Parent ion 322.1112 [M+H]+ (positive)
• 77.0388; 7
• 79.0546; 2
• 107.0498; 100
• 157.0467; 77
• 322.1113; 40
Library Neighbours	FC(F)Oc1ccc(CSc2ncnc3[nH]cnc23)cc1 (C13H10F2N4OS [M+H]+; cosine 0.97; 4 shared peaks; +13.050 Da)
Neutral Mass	321.1037
Formula	C14H13F2N5O2
Fragments	157.0467 C8H7F2O+; 77.0388 C6H5+
Diagnostic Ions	77.0388 = phenyl
Smiles	C(F)(F)Oc1ccc(CN(C)c2nc(=O)c3cn[nH]c3[nH]2)cc1
Name	6-({[4-(difluoromethoxy)phenyl]methyl}(methyl)amino)-1H,4H,7H-pyrazolo[3,4-d]pyrimidin-4-one
Instrument	Bruker timsTOF Pro 2
Collision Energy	stepped 20/40/60 eV
Ccs	172.9
